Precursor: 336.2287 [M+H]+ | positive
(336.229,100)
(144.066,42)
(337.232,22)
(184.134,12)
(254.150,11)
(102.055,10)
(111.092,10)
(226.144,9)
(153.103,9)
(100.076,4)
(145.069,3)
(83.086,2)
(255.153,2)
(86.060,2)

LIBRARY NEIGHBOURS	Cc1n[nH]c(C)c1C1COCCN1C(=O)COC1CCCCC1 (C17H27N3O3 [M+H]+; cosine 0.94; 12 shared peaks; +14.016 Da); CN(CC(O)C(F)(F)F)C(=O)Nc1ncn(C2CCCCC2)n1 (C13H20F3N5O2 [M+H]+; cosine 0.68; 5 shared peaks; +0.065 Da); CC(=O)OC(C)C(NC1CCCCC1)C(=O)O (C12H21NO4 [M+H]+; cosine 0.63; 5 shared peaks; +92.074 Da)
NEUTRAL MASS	335.2209
FORMULA	C18H29N3O3
FRAGMENTS	254.150 C12H20N3O3+, 226.144 C12H20NO3+, 184.134 C10H18NO2+, 153.103 C8H13N2O+, 144.066 C6H10NO3+, 111.092 C6H11N2+, 102.055 C4H8NO2+, 100.076 C5H10NO+
NAME	2-(cyclohexyloxy)-1-[3-(1,3,5-trimethyl-1H-pyrazol-4-yl)morpholin-4-yl]ethan-1-one
SMILES	Cc1nn(C)c(C)c1C1COCCN1C(=O)COC1CCCCC1
INSTRUMENT	Bruker timsTOF Pro 2
COLLISION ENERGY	20 eV
CCS	184.9
